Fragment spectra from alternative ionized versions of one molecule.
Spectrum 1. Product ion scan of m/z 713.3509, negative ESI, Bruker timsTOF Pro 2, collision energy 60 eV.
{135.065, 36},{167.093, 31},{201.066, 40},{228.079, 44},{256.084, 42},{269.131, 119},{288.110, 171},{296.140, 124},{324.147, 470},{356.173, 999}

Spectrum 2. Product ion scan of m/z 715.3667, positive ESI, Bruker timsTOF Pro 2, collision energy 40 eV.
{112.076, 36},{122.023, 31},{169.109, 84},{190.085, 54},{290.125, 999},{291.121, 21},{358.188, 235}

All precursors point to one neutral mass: 357.1791 from 713.3509 as [2M-H]-; 357.1797 from 715.3667 as [2M+H]+.
Which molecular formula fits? C18H23N5O3
Peak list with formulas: from the [2M-H]- precursor, 356.173 C18H22N5O3-; 324.147 C17H18N5O2-; 288.110 C13H14N5O3-; 269.131 C16H17N2O2-; 256.084 C12H10N5O2-
So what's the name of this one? 2-(cyclopentyloxy)-5-[(3S,4S)-3-methoxy-4-(1H-1,2,3-triazol-4-yl)pyrrolidine-1-carbonyl]pyridine
Structure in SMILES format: COC1CN(C(=O)c2ccc(OC3CCCC3)nc2)CC1c1c[nH]nn1
